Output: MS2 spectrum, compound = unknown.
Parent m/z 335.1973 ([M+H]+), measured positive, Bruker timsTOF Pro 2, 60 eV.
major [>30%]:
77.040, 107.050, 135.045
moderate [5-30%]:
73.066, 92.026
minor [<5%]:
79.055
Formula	C18H26N2O4
Smiles	O(C)C(C)(C)C(=O)N1CCCN(C(=O)c2ccc(OC)cc2)CC1
